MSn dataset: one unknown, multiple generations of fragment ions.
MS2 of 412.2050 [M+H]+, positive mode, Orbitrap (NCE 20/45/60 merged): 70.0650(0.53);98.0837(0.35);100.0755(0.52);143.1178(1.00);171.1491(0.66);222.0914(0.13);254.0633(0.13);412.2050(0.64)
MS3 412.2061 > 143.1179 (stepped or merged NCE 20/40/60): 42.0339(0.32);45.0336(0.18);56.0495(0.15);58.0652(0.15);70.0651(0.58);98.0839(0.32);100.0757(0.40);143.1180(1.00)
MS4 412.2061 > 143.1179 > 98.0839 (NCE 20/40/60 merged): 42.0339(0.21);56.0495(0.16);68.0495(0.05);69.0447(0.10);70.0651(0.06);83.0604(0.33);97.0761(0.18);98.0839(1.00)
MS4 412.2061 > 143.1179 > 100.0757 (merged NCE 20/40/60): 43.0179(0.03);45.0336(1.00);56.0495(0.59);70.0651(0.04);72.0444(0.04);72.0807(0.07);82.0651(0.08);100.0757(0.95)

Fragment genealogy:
C23H30N3O2S+ -(C16H15NOS)-> C7H15N2O+ -(C2H5O)-> C5H10N2+
C23H30N3O2S+ -(C16H15NOS)-> C7H15N2O+ -(C2H5N)-> C5H10NO+
Question: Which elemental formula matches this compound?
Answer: C23H29N3O2S
Question: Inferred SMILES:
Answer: CC(=O)c1ccc2c(c1)N(CCCN1CCN(CCO)CC1)c1ccccc1S2
Question: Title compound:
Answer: Acetophenazine
